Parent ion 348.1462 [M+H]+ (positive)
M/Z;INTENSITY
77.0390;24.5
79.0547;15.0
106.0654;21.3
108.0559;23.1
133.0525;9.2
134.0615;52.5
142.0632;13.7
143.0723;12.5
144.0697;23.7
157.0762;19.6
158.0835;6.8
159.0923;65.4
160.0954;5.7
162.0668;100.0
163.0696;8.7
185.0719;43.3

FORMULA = C19H17N5O2
FRAGMENTS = 185.0719 C11H9N2O+; 162.0668 C8H8N3O+; 159.0923 C10H11N2+; 157.0762 C10H9N2+; 144.0697 C9H8N2+; 143.0723 C10H9N+; 108.0559 C5H6N3+; 77.0390 C6H5+
GROUPS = amide, benzene ring, pyridine, pyrazole, pyrimidine
SMILES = Cc1[nH]c2ccnn2c(=O)c1CC(=O)Nc1ccc(C)c2ncccc12
INSTRUMENT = Bruker timsTOF Pro 2
COLLISION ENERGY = 60 eV
CCS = 183.8
